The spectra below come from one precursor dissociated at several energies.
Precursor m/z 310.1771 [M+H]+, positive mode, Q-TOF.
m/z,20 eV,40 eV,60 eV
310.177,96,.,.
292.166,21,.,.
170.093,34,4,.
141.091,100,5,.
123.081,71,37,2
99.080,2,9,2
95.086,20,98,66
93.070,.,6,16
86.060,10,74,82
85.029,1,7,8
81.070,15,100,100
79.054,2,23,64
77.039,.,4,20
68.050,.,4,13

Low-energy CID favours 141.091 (C8H13O2+), whereas high-energy CID favours 81.070 (C6H9+).
Label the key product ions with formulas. 292.166 C15H22N3O3+; 170.093 C7H12N3O2+; 141.091 C8H13O2+; 123.081 C8H11O+; 95.086 C7H11+; 93.070 C7H9+; 86.060 C4H8NO+; 81.070 C6H9+. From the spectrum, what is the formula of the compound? C15H23N3O4. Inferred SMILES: Cc1noc(C2CC(O)CN2C(=O)CCC2CCC(C)O2)n1. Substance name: 1-[(2R,4R)-4-hydroxy-2-(3-methyl-1,2,4-oxadiazol-5-yl)pyrrolidin-1-yl]-3-(5-methyloxolan-2-yl)propan-1-one.
